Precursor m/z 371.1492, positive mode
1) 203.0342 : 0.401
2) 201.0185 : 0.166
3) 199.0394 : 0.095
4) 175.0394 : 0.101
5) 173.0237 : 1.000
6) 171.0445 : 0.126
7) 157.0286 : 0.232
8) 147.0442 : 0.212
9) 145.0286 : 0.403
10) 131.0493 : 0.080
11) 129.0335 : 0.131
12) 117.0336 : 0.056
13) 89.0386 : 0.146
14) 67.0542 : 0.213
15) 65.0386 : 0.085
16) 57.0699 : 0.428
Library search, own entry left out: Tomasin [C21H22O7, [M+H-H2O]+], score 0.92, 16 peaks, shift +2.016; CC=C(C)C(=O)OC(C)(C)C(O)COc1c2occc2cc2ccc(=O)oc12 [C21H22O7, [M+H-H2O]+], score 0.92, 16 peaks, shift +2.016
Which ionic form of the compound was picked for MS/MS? [M+H-H2O]+
Possible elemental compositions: C21H24O7 (+0.7 ppm), C16H31Cl2FN2OS (+1.7 ppm), C15H31ClFN2O2PS (+2.2 ppm), C15H25N4O6P (+3.4 ppm), C14H21FN6O6 (+4.7 ppm); 59 CHNOPSFCl formulas within 5 ppm
Elemental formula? C21H24O7
Exercise: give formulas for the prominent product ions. 203.0342 C11H7O4+; 201.0185 C11H5O4+; 175.0394 C10H7O3+; 173.0237 C10H5O3+; 171.0445 C11H7O2+; 157.0286 C10H5O2+; 67.0542 C5H7+; 57.0699 C4H9+
Ring/double-bond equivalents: 10
Compound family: Phenylpropanoids and polyketides > Coumarins and derivatives > Furanocoumarins
Functional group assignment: ester; alcohol; benzene ring; furan
Putative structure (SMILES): CC(C)CC(=O)OC(COc1c2occc2cc2ccc(=O)oc12)C(C)(C)O
Identity: Heraclenol 2'-O-isovalerate
MS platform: Orbitrap ID-X
Which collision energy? NCE 60%
